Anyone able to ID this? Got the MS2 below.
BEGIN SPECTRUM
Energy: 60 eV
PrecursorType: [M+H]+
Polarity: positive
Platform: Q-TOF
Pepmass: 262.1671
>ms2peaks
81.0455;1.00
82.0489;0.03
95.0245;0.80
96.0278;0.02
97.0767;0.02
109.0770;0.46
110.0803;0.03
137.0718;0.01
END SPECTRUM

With [M+H]+ as the ion type, we get M = 262.1671 - 1.0073 = 261.1598.
Got 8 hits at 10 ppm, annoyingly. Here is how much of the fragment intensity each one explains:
C10H20FN5O2 -1.1 ppm, 63%
C11H24N3O2P -3.0 ppm, 63%
C13H19N5O +3.3 ppm, 97%
C10H23N5OS -9.6 ppm, 63%
best_formula=C13H19N5O ppm_error=+3.3 rdbe=7
Can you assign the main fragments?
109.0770 C6H9N2+, loss of C7H11N3O
95.0245 C4H3N2O+, loss of C9H17N3
81.0455 C4H5N2+, loss of C9H15N3O
Everything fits CCn1ccnc1CNC(=O)c1ccn(C(C)C)n1, a C13H19N5O molecule.
